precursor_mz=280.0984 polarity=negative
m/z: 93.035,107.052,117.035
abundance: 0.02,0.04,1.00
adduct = [M-H]-
candidate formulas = C17H15NO3 (+1.7 ppm), C7H13F2N7O3 (+3.1 ppm), C9H19N3O5S (+4.0 ppm), C7H16FN7O2S (-4.8 ppm); 27 CHNOPSFCl formulas within 10 ppm
formula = C17H15NO3
fragments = 117.035 C8H5O-; 107.052 C7H7O-
smiles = O=C(c1cc2ccccc2o1)N(C)Cc1cccc(O)c1
instrument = Bruker timsTOF Pro 2
collision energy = 40 eV
ccs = 173.9
